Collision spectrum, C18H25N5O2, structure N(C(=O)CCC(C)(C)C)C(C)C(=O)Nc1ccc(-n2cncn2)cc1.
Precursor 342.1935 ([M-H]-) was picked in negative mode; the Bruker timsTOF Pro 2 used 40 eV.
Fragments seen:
major (> 30 %): 230.105; 159.068; 117.046
minor (≤ 5 %): 188.083
CCS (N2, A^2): 197.6
